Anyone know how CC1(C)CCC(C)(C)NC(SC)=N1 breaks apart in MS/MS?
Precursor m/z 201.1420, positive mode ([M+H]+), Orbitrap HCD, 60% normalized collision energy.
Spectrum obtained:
major (above 30% of base peak): 43.0289 [CH3N2+],55.0540 [C4H7+],69.0695 [C5H9+],74.0055 [C2H4NS+],91.0321 [C2H7N2S+] | moderate (5-30%): 41.0384 [C3H5+] | minor (below 5%): 46.9947 [CH3S+],57.0695 [C4H9+],58.0648 [C3H8N+],67.0538 [C5H7+],72.0804 [C4H10N+],83.0852
